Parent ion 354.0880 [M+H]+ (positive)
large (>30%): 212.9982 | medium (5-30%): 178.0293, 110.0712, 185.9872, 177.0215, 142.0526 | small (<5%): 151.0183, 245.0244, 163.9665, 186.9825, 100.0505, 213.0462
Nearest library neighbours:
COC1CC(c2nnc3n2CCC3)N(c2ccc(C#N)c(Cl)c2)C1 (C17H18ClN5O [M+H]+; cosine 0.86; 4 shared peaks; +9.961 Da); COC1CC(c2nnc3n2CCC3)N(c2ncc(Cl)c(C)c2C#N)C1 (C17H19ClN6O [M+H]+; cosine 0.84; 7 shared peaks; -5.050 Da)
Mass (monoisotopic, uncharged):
353.0810
Candidate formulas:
C15H17Cl2N5O (-0.8 ppm), C12H20ClN3O5S (-1.4 ppm), C9H21ClFN3O6S (-4.6 ppm); 56 CHNOPSFCl formulas within 5 ppm
Formula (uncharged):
C15H17Cl2N5O
Peak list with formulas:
212.9982 C9H7Cl2N2+; 185.9872 C8H6Cl2N+; 177.0215 C9H6ClN2+; 142.0526 C9H6N2+; 110.0712 C5H8N3+
Best-matching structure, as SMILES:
COC1CC(c2nnc3n2CCC3)N(c2ncc(Cl)cc2Cl)C1
Instrument:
Orbitrap ID-X
Which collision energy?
NCE 60%
